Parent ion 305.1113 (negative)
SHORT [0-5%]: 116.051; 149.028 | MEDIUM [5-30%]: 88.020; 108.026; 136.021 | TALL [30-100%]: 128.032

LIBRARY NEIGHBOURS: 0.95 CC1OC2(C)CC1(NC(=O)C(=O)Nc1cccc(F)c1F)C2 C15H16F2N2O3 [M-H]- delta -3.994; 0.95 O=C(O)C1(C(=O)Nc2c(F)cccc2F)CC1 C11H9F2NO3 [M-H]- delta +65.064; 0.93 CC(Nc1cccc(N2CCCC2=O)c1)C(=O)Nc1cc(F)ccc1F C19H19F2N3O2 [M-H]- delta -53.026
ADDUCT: [M-H]-
FORMULA: C16H16F2N2O2
FRAGMENTS: 136.021 C7H3FNO-, 128.032 C6H4F2N-, 108.026 C6H3FN-
GROUPS: amide; alcohol; aniline nitrogen; benzene ring; aryl fluoride
SMILES: C(O)CN(CC(=O)Nc1ccc(F)cc1F)c1ccccc1
INSTRUMENT: Bruker timsTOF Pro 2
COLLISION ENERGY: 40 eV
CCS: 169.1
